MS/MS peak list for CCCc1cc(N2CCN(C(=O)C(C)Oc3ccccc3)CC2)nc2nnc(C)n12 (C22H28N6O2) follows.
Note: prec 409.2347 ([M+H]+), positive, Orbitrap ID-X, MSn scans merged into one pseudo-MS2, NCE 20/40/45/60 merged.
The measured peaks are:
(68.0494, 97)
(148.0743, 86)
(175.0853, 206)
(188.0931, 140)
(189.1009, 120)
(192.1243, 191)
(204.1245, 999)
(217.1324, 108)
(218.1402, 682)
(259.1667, 606)
(287.1617, 209)
(409.2344, 911)
